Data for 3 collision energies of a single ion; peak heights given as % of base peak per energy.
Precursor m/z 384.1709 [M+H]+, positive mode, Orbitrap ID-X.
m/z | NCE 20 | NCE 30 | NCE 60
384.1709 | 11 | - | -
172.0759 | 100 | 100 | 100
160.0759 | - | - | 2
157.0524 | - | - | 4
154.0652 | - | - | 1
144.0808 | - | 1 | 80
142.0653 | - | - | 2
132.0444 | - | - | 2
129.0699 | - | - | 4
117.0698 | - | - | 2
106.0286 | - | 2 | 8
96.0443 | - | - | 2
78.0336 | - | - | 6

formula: C24H21N3O2
smiles: Cc1ccccc1N(Cc1cc2cccc(C)c2[nH]c1=O)C(=O)c1cccnc1
